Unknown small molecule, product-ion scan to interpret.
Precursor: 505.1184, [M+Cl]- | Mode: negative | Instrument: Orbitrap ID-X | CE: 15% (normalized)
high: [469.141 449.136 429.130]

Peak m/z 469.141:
C23H20F3N6S-
Loss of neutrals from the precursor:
ClH (hydrogen chloride) to 469.141
Elemental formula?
C23H21F3N6S
List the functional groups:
tertiary amine; nitrile; benzene ring; indole; piperidine; thiophene; pyrimidine
Assigned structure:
N#Cc1cc2cc(CN3CCC(Nc4ncnc5sc(CC(F)(F)F)cc45)CC3)ccc2[nH]1
